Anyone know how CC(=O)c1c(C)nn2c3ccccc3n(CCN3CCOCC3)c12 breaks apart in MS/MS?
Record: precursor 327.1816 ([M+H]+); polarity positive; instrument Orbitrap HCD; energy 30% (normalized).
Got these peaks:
327.181/32 = C18H23N4O2+
285.171/28 = C16H21N4O+
283.155/4 = C16H19N4O+
240.113/100 = C14H14N3O+
198.102/2 = C12H12N3+
114.091/43 = C6H12NO+
112.076/3 = C6H10NO+
